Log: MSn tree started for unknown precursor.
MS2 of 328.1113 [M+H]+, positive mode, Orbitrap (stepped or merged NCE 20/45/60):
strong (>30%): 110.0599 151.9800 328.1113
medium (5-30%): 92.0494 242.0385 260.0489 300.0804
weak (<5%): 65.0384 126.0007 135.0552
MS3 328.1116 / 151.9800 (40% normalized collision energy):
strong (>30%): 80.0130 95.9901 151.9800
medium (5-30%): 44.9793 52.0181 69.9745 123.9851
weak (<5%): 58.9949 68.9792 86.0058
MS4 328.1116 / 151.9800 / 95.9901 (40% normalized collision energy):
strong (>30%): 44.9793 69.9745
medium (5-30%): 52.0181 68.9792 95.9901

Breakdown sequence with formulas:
C17H18N3O2S+, minus C11H16N2 gives C6H2NO2S+, minus C2O2 gives C4H2NS+
formula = C17H17N3O2S
smiles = O=c1c2sccc2n(CC2CCC2)c(=O)n1Cc1ccccn1
